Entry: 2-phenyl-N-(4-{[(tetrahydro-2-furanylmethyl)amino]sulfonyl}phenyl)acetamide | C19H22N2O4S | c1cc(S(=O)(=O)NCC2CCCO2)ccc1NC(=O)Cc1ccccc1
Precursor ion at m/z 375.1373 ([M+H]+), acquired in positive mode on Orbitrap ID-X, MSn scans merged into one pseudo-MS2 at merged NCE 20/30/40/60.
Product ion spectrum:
picco 53.039: 7 / picco 56.049: 14 / picco 65.038: 12 / picco 67.054: 8 / picco 80.049: 13 / picco 84.081: 100 / picco 91.054: 27 / picco 92.049: 14 / picco 94.065: 13 / picco 108.044: 24 / picco 115.054: 4 / picco 121.065: 6 / picco 156.011: 12 / picco 167.073: 9 / picco 180.081: 4 / picco 210.091: 44 / picco 212.107: 14 / picco 274.053: 36 / picco 291.080: 4 / picco 375.137: 8
